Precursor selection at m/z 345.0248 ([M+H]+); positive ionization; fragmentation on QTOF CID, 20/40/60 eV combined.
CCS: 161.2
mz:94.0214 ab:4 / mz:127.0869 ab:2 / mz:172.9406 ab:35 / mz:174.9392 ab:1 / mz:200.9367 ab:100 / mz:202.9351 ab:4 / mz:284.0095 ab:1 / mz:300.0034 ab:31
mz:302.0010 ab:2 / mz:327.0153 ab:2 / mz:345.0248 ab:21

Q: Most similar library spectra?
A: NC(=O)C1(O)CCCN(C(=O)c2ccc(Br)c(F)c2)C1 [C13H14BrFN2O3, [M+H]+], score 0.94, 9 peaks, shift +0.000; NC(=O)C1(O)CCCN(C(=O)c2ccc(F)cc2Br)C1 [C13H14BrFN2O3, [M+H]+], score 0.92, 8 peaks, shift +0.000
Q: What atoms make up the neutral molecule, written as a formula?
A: C13H14BrFN2O3
Q: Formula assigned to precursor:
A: C13H15BrFN2O3+
Q: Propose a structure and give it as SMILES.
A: C(=O)(c1cc(F)ccc1Br)N1CCCC(O)(C(N)=O)C1
